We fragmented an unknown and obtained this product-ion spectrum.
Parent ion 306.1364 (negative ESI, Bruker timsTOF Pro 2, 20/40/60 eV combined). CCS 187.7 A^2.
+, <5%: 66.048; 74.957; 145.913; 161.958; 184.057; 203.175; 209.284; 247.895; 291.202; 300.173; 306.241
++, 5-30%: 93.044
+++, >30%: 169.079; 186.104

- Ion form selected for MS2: [M-H]-
- Neutral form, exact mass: 307.1433
- Can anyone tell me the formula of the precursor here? C17H16N5O-
- Dominant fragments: 186.104 C11H12N3-; 169.079 C11H9N2-
- Write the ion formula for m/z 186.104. C11H12N3-
- Assign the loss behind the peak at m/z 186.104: C6H4N2O
- Molecular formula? C17H17N5O
- How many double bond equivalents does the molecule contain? 12
- Which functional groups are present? urea; benzene ring; pyridine; imidazole
- Enter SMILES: CC(NC(=O)Nc1ccncc1)c1nc(-c2ccccc2)c[nH]1
